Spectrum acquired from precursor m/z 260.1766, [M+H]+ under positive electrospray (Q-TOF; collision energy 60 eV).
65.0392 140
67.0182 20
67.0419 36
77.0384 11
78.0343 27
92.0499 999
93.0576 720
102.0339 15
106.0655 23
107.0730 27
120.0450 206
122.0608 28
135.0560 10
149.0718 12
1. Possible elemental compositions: C12H22FN3O2 (-1.1 ppm), C13H26NO2P (-3.1 ppm), C15H21N3O (+3.3 ppm), C10H21F4N3 (+8.3 ppm), C8H18FN9 (+9.3 ppm); 7 CHNOPSFCl formulas within 10 ppm
2. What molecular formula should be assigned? C15H21N3O
3. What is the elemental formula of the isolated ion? C15H22N3O+
4. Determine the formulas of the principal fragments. 120.0450 C7H6NO+; 93.0576 C6H7N+; 92.0499 C6H6N+; 67.0419 C4H5N+; 65.0392 C5H5+
5. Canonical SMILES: n1cccc(C(=O)N(CCC#N)CC(C)(C)C)c1C
